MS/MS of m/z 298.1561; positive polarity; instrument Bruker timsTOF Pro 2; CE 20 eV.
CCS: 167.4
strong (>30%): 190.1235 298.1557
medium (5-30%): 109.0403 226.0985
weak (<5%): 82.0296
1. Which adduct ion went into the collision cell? [M+H]+
2. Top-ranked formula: C17H19N3O2
3. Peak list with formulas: 226.0985 C13H12N3O+; 190.1235 C12H16NO+; 109.0403 C5H5N2O+
4. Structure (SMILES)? CC1(C)COC(c2ccccc2)CN1C(=O)c1cncnc1
